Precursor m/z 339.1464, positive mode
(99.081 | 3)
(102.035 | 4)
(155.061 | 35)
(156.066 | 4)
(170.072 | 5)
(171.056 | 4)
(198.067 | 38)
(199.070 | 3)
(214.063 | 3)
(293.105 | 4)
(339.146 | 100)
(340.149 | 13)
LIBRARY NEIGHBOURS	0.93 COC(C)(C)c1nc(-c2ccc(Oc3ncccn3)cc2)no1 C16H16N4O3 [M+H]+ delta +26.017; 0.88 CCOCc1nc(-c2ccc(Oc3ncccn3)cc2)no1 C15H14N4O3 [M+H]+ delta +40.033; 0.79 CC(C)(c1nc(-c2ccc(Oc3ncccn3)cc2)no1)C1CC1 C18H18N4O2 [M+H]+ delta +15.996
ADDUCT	[M+H]+
NEUTRAL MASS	338.1379
FORMULA	C18H18N4O3
RDBE	12
SMILES	COC(C)(c1nc(-c2ccc(Oc3ncccn3)cc2)no1)C1CC1
NAME	2-{4-[5-(1-cyclopropyl-1-methoxyethyl)-1,2,4-oxadiazol-3-yl]phenoxy}pyrimidine
INSTRUMENT	Bruker timsTOF Pro 2
COLLISION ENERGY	20/40/60 eV combined
